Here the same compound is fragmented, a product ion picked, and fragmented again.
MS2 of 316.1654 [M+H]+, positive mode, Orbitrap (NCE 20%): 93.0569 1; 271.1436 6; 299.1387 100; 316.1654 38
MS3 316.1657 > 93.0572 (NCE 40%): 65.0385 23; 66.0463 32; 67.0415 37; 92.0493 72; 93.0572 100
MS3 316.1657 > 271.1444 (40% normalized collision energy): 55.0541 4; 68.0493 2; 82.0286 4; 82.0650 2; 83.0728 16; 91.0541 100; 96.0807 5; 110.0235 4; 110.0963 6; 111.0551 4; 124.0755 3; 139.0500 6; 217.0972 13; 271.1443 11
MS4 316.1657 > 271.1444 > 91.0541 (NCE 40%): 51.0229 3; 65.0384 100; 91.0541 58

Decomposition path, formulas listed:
C17H22N3O3+ -(C11H15N2O3)-> C6H7N+
C17H22N3O3+ -(CH3NO)-> C16H19N2O2+ -(C9H12N2O2)-> C7H7+
FORMULA	C17H21N3O3
CLASS	Organic acids and derivatives > Carboxylic acids and derivatives > Amino acids, peptides, and analogues
NAME	1-(1-benzyl-2,5-dioxopyrrolidin-3-yl)piperidine-4-carboxamide
SMILES	NC(=O)C1CCN(C2CC(=O)N(Cc3ccccc3)C2=O)CC1
